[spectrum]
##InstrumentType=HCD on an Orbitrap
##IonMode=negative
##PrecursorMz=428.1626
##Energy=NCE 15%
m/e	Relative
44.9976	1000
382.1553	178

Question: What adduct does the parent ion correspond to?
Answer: [M+HCOO]-
Question: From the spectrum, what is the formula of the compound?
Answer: C21H22FN3O3
Question: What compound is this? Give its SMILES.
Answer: c1cccc2c1CC(CNC(=O)CN1CCN(c3ccc(F)cc3)C1=O)OC2
